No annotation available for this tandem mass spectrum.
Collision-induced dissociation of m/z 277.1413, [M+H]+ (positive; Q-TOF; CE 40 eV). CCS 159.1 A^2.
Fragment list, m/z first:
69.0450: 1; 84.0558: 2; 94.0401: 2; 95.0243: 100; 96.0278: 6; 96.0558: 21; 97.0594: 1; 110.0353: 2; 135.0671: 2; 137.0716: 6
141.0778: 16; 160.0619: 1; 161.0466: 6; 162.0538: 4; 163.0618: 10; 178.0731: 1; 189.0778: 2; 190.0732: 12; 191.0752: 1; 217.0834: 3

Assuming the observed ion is [M+H]+, M is 277.1413 - 1.0073 = 276.1340 Da.
20 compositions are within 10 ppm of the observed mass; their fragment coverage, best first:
C12H16N6O2 +2.0 ppm, 96%
C9H17FN6O3 -2.1 ppm, 86%
C7H17ClN10 +5.1 ppm, 86%
C10H21N4O3P -4.0 ppm, 83%
C13H25O2PS +9.9 ppm, 67%
The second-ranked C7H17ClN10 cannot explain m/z 141.0778, whereas C12H16N6O2 assigns it as C5H9N4O+.
Fragment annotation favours C12H16N6O2, with a +2.0 ppm error and RDBE of 8.
Fragment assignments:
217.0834 C9H9N6O+, loss of C3H8O
190.0732 C8H8N5O+, loss of C4H9NO
161.0466 C7H5N4O+, loss of C5H12N2O
141.0778 C5H9N4O+, loss of C7H8N2O
137.0716 C7H9N2O+, loss of C5H8N4O
96.0558 C4H6N3+, loss of C8H11N3O2
95.0243 C4H3N2O+, loss of C8H14N4O
The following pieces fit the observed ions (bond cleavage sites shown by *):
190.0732 *Cn1cc(NC(=O)c2ccnn2*)cn1
141.0778 *Nc1cnn(CC(N)=O)c1
137.0716 *C(=O)c1ccnn1C(C)C
96.0558 *Cn1cc(N*)cn1
The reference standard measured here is N-[1-(carbamoylmethyl)-1H-pyrazol-4-yl]-1-(propan-2-yl)-1H-pyrazole-5-carboxamide, C12H16N6O2, c1(NC(=O)c2ccnn2C(C)C)cnn(CC(N)=O)c1.
